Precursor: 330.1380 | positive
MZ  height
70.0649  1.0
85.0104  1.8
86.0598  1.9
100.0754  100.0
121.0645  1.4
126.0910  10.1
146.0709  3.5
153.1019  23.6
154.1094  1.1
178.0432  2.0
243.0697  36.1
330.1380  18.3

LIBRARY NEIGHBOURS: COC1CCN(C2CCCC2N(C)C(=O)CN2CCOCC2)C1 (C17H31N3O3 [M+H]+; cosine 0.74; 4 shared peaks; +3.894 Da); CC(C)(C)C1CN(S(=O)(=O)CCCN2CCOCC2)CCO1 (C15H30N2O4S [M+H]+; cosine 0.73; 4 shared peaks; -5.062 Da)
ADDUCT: [M+H]+
FORMULA: C16H19N5OS
FRAGMENTS: 243.0697 C12H11N4S+; 126.0910 C7H12NO+; 100.0754 C5H10NO+
DIAGNOSTIC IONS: 100.0754 = methylene-morpholinium
SMILES: c1ccc(-c2nnc3sc(CCCN4CCOCC4)nn23)cc1
INSTRUMENT: Orbitrap ID-X
COLLISION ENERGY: NCE 30%
